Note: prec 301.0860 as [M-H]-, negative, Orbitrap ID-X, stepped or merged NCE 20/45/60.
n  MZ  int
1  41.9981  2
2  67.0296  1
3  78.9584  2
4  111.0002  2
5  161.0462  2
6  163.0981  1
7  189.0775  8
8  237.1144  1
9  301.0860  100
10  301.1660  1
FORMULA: C15H15ClN4O
SMILES: O=C(Nc1cnc(N2CCCC2)nc1)c1cccc(Cl)c1
NAME: 3-CHLORO-N-[2-(PYRROLIDIN-1-YL)PYRIMIDIN-5-YL]BENZAMIDE
